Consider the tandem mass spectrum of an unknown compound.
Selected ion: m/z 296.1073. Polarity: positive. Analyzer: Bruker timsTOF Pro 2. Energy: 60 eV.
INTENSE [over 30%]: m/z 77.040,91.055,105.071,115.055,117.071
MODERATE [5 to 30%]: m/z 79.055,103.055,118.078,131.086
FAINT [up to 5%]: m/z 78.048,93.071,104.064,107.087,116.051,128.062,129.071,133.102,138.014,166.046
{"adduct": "[M+H]+", "formula": "C13H17N3O3S", "smiles": "Cc1nonc1NS(=O)(=O)c1ccc(C(C)(C)C)cc1"}
